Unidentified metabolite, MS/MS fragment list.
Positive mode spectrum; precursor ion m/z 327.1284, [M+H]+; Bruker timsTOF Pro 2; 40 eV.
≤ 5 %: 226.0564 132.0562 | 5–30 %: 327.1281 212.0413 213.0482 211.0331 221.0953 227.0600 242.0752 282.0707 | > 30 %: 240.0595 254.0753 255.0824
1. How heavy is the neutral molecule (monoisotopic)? 326.1201
2. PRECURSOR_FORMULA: C17H19N4OS+
3. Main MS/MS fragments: 254.0753 C14H12N3S+, 240.0595 C13H10N3S+, 212.0413 C12H8N2S+
4. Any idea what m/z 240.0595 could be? C13H10N3S+
5. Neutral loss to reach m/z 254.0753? C3H7NO
6. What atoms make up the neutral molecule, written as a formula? C17H18N4OS
7. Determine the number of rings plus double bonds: 11
8. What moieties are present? amide, aniline nitrogen, benzene ring, thiophene, pyrimidine
9. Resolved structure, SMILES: c1nc(N(C)CC(=O)N(C)C)c2cc(-c3ccccc3)sc2n1
